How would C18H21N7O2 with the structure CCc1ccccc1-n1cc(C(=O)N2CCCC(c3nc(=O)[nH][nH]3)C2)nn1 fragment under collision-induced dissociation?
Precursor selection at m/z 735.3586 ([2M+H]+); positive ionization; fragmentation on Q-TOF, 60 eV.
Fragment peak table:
  Peak m/z      Abund        Ion
  132.0816         14
  159.0920         24
  167.0936         33  C7H11N4O+
  169.1097         27  C7H13N4O+
  172.0771         47
  174.0924        100
  186.1283         23
  187.0875         44
  189.1035         22
  193.0730         21  C8H9N4O2+
  219.0884         19
  252.1501         18
  268.1319         13
  297.1719         48
  312.1822         34
  340.1782         28
CCS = 264.2
